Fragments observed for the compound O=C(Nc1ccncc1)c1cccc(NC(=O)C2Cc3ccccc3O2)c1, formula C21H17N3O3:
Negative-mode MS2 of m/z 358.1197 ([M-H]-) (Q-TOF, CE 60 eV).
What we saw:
92.051 81
93.047 53
117.034 23
118.030 5
119.051 83
132.045 7
167.061 15
169.078 100
210.066 2
212.083 10
Ion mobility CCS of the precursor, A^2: 193.7
